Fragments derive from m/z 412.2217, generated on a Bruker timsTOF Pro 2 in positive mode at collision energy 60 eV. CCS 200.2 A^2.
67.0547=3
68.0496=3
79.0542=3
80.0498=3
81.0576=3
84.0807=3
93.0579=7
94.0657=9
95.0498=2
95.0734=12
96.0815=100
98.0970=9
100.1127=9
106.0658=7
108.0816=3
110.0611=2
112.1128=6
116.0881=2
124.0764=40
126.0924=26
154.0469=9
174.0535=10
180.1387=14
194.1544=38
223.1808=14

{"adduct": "[M+H]+", "formula": "C21H28F3N3O2", "fragments": "223.1808 C13H23N2O+; 194.1544 C12H20NO+; 180.1387 C11H18NO+; 174.0535 C8H7F3N+; 126.0924 C7H12NO+; 98.0970 C6H12N+; 96.0815 C6H10N+; 95.0734 C6H9N+", "smiles": "O=C(C1CCN(CC(=O)Nc2ccccc2C(F)(F)F)CC1)N1CCCCCC1", "name": "2-[4-(azepane-1-carbonyl)piperidin-1-yl]-N-[2-(trifluoromethyl)phenyl]acetamide"}
